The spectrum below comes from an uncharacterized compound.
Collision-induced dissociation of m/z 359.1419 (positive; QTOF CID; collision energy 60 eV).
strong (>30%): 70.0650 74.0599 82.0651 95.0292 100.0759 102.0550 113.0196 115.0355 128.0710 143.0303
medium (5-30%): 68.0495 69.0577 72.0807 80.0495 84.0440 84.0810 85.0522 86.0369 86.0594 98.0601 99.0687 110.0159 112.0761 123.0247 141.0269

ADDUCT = [M+H]+
NEUTRAL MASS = 358.1340
PRECURSOR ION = C16H21F2N2O5+
FRAGMENTS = 143.0303 C7H5F2O+; 128.0710 C6H10NO2+; 115.0355 C6H5F2+; 113.0196 C6H3F2+; 102.0550 C4H8NO2+; 95.0292 C6H4F+; 82.0651 C5H8N+; 74.0599 C3H8NO+
DIAGNOSTIC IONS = 100.0759 = methylene-morpholinium
FORMULA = C16H20F2N2O5
RDBE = 7
GROUPS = carboxylic acid, amide, tertiary amine, benzene ring, morpholine, aryl fluoride
SMILES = C(Oc1ccc(F)cc1F)C(=O)N1CCOC(CN(C)CC(=O)O)C1
